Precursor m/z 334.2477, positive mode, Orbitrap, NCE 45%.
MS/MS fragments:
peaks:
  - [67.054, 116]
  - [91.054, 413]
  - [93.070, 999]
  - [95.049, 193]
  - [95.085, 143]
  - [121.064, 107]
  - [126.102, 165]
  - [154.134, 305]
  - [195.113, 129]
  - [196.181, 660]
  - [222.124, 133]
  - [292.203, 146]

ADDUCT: [M+H]+
FORMULA: C19H31N3O2
SMILES: CC(C)CCn1ncc(NC(=O)C2CC23CCOCC3)c1C(C)C
